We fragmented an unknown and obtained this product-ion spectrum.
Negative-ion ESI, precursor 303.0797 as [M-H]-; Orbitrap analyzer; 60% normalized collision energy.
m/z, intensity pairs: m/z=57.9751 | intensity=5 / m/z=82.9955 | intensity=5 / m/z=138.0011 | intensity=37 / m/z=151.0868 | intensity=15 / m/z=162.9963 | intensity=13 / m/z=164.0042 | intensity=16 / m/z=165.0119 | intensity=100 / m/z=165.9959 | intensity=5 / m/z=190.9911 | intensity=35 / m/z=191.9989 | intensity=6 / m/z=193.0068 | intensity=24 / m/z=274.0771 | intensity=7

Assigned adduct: [M-H]-. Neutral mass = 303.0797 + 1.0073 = 304.0870 Da.
A 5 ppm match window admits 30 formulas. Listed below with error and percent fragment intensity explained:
C9H17N6O2PS -0.5 ppm, 98%
C8H13FN8O2S +1.2 ppm, 98%
C15H16N2O3S -3.9 ppm, 100%
Record: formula C15H16N2O3S; mass accuracy -3.9 ppm; RDBE 9; chosen by fragment support.
Here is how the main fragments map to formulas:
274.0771 C14H14N2O2S-, loss of CHO
193.0068 C8H5N2O2S-, loss of C7H10O
190.9911 C8H3N2O2S-, loss of C7H12O
165.0119 C7H5N2OS-, loss of C8H10O2
164.0042 C7H4N2OS-, loss of C8H11O2
162.9963 C7H3N2OS-, loss of C8H12O2
138.0011 C6H4NOS-, loss of C9H11NO2
Conclusion: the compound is O=C(Nc1nc2cc3c(cc2s1)OCO3)C1CCCCC1, formula C15H16N2O3S.
Isomers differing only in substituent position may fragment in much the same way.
